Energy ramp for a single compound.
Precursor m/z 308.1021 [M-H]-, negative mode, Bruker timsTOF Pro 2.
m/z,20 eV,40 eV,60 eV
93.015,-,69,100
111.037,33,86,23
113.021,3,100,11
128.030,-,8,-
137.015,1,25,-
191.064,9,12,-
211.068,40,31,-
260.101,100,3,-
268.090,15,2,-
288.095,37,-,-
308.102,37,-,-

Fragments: 288.095 C15H12F2N3O-, 268.090 C15H11FN3O-, 137.015 C6H2FN2O-, 93.015 C6H2F-
Formula: C15H14F3N3O
Smiles: CC(c1cc(F)ccc1F)N(C)C(=O)Nc1ccncc1F
Name: 1-[1-(2,5-difluorophenyl)ethyl]-3-(3-fluoropyridin-4-yl)-1-methylurea
